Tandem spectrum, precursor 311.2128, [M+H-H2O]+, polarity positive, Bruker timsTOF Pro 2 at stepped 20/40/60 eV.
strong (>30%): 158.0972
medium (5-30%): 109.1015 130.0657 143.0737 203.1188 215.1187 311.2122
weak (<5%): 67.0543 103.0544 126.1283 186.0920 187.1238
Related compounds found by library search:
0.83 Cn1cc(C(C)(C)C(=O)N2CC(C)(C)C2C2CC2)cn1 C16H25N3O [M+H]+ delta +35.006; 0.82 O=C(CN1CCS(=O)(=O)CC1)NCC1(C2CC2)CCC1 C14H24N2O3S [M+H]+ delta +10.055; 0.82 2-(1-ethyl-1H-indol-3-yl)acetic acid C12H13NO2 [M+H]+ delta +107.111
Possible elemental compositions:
C11H30FN6O2P (+2.7 ppm), C20H28N2O2 (+3.1 ppm), C15H29ClN6 (+5.7 ppm); 19 CHNOPSFCl formulas within 10 ppm
Give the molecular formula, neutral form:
C20H28N2O2
Precursor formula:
C20H27N2O+
Unsaturation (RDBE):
8
Any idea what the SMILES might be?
CCn1cc(CC(=O)NCC(C)(O)C2CCCC2)c2ccccc21
